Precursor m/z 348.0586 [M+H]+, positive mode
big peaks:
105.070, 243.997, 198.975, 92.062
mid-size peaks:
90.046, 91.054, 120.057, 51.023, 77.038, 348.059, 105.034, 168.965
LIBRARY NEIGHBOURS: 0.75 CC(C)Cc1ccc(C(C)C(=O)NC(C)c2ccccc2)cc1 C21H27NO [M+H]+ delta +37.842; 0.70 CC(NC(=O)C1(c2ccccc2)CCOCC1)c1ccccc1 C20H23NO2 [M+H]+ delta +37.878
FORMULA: C17H18BrNO2
FRAGMENTS: 243.997 C9H11BrNO2+, 198.975 C8H8BrO+, 105.070 C8H9+, 92.062 C7H8+, 90.046 C7H6+
GROUPS: amide; benzene ring; aryl bromide
SMILES: Cc1ccc(OCC(=O)NC(C)c2ccccc2)c(Br)c1
INSTRUMENT: Orbitrap ID-X, MSn scans merged into one pseudo-MS2
COLLISION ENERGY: merged NCE 15/20/30/40/60
